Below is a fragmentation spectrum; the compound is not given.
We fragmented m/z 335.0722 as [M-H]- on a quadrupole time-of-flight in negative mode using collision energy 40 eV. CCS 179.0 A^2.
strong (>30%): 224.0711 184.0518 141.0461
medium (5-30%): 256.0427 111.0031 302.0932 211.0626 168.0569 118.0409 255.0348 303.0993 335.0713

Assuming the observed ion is [M-H]-, M is 335.0722 + 1.0073 = 336.0795 Da.
104 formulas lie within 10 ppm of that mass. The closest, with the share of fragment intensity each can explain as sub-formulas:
C8H14ClFN10S -0.4 ppm, 100%
C16H12N6OS +0.4 ppm, 100%
C13H21O6PS -0.5 ppm, 96%
C13H13FN6O2S -3.0 ppm, 100%
Fragment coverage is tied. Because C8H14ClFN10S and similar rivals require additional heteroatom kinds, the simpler C16H12N6OS is chosen (+0.4 ppm; RDBE 14).
What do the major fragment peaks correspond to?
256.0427 C12H8N4OS-, loss of C4H3N2
255.0348 C12H7N4OS-, loss of C4H4N2
224.0711 C12H8N4O-, loss of C4H3N2S
211.0626 C11H7N4O-, loss of C5H4N2S
111.0031 C4H3N2S-, loss of C12H8N4O
Annotated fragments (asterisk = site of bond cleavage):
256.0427 *SCc1nc2c(cnn2-c2ccccc2)c(=O)[nH]1
255.0348 *SCc1nc2c(cnn2-c2ccccc2)c(=O)[nH]1
224.0711 *Cc1nc2c(cnn2-c2ccccc2)c(=O)[nH]1
211.0626 *c1nc2c(cnn2-c2ccccc2)c(=O)[nH]1
Output: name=1-phenyl-6-[(pyrimidin-2-ylsulfanyl)methyl]-1H,4H,5H-pyrazolo[3,4-d]pyrimidin-4-one; formula=C16H12N6OS; smiles=O=c1[nH]c(CSc2ncccn2)nc2c1cnn2-c1ccccc1
